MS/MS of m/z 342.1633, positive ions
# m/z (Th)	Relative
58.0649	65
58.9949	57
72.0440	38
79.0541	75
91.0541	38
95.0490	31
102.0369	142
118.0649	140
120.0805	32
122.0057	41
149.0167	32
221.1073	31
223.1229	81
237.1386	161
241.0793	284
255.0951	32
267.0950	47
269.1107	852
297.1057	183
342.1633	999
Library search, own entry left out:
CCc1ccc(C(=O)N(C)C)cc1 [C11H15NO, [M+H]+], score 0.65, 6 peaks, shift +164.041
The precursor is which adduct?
[M+H]+
What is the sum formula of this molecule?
C19H23N3OS
Exercise: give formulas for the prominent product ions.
297.1057 C17H17N2OS+; 269.1107 C16H17N2S+; 241.0793 C14H13N2S+
Can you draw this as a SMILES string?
Cc1cccc(-c2nc3c(c(SCC(=O)N(C)C)n2)CCCC3)c1
Instrument:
Orbitrap ID-X, MSn scans merged into one pseudo-MS2
CE:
stepped or merged NCE 20/40/45/60
